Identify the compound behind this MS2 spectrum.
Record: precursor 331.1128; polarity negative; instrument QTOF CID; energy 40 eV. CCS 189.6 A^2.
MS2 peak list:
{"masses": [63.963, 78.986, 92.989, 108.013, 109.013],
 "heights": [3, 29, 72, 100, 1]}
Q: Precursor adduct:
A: [M-H]-
Q: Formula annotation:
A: C17H20N2O3S
Q: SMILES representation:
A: S(=O)(=O)(CC(=O)NCc1ccc(-c2cccc(C)c2)cc1)NC
